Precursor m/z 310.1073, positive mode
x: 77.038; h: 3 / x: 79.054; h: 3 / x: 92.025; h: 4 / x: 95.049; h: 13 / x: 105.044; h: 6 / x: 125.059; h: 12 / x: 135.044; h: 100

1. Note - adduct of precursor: [M+H]+
2. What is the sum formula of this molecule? C18H15NO4
3. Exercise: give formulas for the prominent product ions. 135.044 C8H7O2+, 125.059 C7H9O2+, 95.049 C6H7O+
4. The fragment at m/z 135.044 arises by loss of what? C10H9NO2
5. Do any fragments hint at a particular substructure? 135.044 = methylenedioxybenzyl or methoxybenzoyl, 77.038 = phenyl
6. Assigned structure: COc1ccc(C(=O)Oc2cc(=O)n(C)c3ccccc23)cc1
7. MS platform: Orbitrap ID-X
8. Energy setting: NCE 60%
